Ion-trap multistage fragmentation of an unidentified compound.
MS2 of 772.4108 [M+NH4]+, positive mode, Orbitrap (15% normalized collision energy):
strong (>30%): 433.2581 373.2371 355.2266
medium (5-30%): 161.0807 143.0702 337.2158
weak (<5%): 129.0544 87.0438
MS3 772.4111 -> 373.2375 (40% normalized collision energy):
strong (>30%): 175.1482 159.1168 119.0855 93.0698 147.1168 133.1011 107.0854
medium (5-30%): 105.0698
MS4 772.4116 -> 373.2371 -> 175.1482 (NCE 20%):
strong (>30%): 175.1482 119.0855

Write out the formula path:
C38H62NO15+ -(C15H29NO11)-> C23H33O4+ -(C10H14O4)-> C13H19+
What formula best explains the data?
C38H58O15
Output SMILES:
COC1C(O)C(C)OC(OC2C(CO)OC(OC3CC4CCC5C(CCC6(C)C(C7=CC(=O)OC7)CCC56O)C4(C)C(OC(C)=O)C3)C(O)C2O)C1O
